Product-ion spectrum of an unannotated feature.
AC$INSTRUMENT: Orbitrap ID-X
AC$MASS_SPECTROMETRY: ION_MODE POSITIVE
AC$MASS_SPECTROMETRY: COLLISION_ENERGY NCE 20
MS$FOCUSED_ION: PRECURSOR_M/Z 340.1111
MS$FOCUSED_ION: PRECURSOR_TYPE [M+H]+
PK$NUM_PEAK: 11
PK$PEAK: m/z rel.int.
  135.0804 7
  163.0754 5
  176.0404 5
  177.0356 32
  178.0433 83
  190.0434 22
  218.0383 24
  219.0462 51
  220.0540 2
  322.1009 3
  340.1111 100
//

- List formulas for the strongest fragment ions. 218.0383 C10H8N3OS+, 178.0433 C8H8N3S+, 177.0356 C8H7N3S+
- What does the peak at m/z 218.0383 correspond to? C10H8N3OS+
- What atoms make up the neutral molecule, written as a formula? C18H17N3O2S
- Propose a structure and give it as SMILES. Cc1ccc(OCC(=O)Nc2ncc(-c3ccccn3)s2)c(C)c1
